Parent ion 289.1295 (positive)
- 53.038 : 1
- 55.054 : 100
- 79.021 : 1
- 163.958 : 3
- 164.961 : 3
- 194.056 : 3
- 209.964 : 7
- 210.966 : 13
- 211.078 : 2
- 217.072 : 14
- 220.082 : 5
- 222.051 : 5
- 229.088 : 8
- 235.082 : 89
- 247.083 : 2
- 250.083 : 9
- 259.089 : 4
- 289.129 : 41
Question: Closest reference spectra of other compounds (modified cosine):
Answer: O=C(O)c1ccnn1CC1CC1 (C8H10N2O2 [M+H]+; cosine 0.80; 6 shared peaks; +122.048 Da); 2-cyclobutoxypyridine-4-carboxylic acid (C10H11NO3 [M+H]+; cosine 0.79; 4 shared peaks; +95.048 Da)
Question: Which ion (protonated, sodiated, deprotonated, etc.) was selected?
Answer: [M+H]+
Question: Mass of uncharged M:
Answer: 288.1222
Question: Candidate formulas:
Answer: C14H16N4O3 (-0.1 ppm), C10H21FO8 (+0.6 ppm), C12H18F2N4S (+0.7 ppm), C9H19F3N4OS (-3.3 ppm), C9H16F4N4O2 (+4.5 ppm); 15 CHNOPSFCl formulas within 5 ppm
Question: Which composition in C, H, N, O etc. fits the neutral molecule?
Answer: C14H16N4O3
Question: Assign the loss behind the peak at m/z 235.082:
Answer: C4H6
Question: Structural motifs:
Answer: amide; pyridine; pyrimidine
Question: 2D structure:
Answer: c1cc2c(=O)[nH]c(=O)n(C)c2nc1C(=O)N(C)CC1CC1
Question: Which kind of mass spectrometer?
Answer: Orbitrap ID-X
Question: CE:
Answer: NCE 15%
